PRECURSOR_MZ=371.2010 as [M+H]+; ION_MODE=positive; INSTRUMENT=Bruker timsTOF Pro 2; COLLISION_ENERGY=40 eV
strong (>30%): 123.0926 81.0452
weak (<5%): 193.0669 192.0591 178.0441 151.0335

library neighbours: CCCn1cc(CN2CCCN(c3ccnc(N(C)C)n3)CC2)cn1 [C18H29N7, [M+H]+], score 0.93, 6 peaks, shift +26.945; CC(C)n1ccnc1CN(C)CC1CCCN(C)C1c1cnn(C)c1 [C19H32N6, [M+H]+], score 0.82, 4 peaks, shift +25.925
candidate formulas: C19H26N6S (-0.7 ppm), C21H29F3S (-1.3 ppm), C16H32FO6P (+4.5 ppm); 60 CHNOPSFCl formulas within 10 ppm
formula: C19H26N6S
groups: tertiary amine, thiophene, pyrazole, pyrimidine
smiles: CCCn1cc(CN2CCCN(c3ncnc4scc(C)c34)CC2)cn1
